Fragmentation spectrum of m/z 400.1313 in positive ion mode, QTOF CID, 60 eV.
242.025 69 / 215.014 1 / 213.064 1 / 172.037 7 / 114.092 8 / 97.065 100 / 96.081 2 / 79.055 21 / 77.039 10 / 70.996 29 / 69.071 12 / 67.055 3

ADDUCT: [M+H]+
NEUTRAL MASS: 399.1228
FORMULA: C18H20F3N3O2S
FRAGMENTS: 242.025 C11H7F3NS+; 114.092 C6H12NO+; 97.065 C6H9O+; 69.071 C5H9+; 67.055 C5H7+
GROUPS: amide; primary amine; benzene ring; thiazole; trifluoromethyl
SMILES: NC(C(=O)NCc1csc(-c2ccc(C(F)(F)F)cc2)n1)C1CCCCO1
NAME: 2-amino-2-(oxan-2-yl)-N-({2-[4-(trifluoromethyl)phenyl]-1,3-thiazol-4-yl}methyl)acetamide
